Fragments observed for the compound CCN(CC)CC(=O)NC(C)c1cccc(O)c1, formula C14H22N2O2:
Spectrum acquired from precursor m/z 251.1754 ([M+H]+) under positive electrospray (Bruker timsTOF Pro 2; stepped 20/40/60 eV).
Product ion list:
mz,intensity,formula
77.0398,14,C6H5+
86.0975,100,C5H12N+
91.0553,8,C7H7+
93.0712,5,C7H9+
103.0554,12,C8H7+
121.0660,33,C8H9O+
131.1190,8,C6H15N2O+
251.1764,30,C14H23N2O2+
